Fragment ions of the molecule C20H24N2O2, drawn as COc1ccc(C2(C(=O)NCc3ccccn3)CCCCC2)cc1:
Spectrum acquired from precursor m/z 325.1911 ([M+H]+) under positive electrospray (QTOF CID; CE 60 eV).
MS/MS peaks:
77.0390 57 C6H5+
78.0469 20 C6H6+
91.0548 75 C7H7+
121.0653 999 C8H9O+
147.0808 27 C10H11O+
CCS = 182.2
